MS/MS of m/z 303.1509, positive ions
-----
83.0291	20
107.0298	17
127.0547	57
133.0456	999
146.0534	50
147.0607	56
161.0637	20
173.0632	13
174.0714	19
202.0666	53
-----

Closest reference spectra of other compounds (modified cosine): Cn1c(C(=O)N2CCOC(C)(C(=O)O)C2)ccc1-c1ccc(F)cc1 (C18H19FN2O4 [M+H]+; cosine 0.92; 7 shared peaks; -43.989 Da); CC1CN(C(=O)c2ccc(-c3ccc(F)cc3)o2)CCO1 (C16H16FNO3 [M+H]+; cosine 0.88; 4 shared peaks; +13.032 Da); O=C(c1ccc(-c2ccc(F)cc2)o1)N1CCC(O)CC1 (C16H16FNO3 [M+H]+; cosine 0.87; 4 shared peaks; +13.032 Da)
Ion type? [M+H]+
Formulas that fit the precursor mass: C17H19FN2O2 (+1.9 ppm), C12H19F5N2O (+6.2 ppm), C10H24F2N4S2 (+8.5 ppm); 31 CHNOPSFCl formulas within 10 ppm
Composition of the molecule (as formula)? C17H19FN2O2
Assign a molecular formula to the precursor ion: C17H20FN2O2+
Identify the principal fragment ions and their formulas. 202.0666 C12H9FNO+
Structural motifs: amide; alcohol; benzene ring; aryl fluoride
Best-matching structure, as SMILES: Cn1c(C(=O)NCC2(CO)CC2)ccc1-c1ccc(F)cc1
What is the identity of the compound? 5-(4-fluorophenyl)-N-{[1-(hydroxymethyl)cyclopropyl]methyl}-1-methyl-1H-pyrrole-2-carboxamide
MS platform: Bruker timsTOF Pro 2
Energy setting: 60 eV
CCS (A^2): 175.1
